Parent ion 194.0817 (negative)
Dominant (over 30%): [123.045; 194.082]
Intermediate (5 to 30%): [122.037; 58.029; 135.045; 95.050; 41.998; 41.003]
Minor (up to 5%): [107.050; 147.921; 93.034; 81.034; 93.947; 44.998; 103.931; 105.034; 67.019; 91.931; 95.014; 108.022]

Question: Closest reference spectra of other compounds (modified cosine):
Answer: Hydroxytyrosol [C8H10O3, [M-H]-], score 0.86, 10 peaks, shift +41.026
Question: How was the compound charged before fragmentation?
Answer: [M-H]-
Question: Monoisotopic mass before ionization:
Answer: 195.0895
Question: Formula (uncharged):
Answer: C10H13NO3
Question: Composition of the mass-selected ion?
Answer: C10H12NO3-
Question: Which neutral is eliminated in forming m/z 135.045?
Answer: C2H5NO
Question: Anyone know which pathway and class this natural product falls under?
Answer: Alkaloids / Tyrosine alkaloids
Question: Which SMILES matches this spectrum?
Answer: CC(=O)NCCc1ccc(O)c(O)c1
Question: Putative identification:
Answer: N-Acetyldopamine
Question: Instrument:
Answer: Orbitrap ID-X, MSn scans merged into one pseudo-MS2
Question: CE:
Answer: stepped or merged NCE 20/30/40/60
